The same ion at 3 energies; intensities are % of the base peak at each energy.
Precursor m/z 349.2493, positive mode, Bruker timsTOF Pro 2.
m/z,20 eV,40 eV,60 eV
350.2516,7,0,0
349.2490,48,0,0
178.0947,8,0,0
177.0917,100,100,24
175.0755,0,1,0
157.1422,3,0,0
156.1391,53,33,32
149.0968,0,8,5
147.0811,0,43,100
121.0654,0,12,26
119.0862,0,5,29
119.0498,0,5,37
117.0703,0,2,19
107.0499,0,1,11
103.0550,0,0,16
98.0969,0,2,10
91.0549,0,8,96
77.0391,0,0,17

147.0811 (C10H11O+) becomes the base peak at high energy, while 177.0917 (C11H13O2+) holds that role at low energy.
{"adduct": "[M+H]+", "fragments": "177.0917 C11H13O2+; 156.1391 C9H18NO+; 147.0811 C10H11O+; 121.0654 C8H9O+; 119.0862 C9H11+; 119.0498 C8H7O+; 117.0703 C9H9+; 107.0499 C7H7O+", "formula": "C20H32N2O3", "smiles": "COc1cc2c(cc1CNCC1CCN(CC(C)O)CC1)OC(C)C2"}
